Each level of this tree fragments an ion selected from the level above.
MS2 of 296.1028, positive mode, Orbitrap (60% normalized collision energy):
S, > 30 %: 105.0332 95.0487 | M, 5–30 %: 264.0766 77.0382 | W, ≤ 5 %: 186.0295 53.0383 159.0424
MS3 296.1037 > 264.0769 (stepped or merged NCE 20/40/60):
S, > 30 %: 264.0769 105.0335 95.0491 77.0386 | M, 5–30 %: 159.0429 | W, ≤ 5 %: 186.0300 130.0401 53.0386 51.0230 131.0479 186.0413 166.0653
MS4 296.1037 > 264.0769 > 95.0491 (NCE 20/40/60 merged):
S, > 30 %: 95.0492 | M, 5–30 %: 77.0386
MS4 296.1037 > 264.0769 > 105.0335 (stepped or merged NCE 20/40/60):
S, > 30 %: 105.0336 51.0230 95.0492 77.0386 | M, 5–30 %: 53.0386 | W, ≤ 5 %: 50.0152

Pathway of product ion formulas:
C16H14N3O3+ -(CH4O)-> C15H10N3O2+ -(C8H5N3O)-> C7H5O+
Note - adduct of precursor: [M+H]+. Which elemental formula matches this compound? C16H13N3O3. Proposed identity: mebendazole. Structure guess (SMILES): COC(=O)Nc1nc2ccc(C(=O)c3ccccc3)cc2[nH]1.
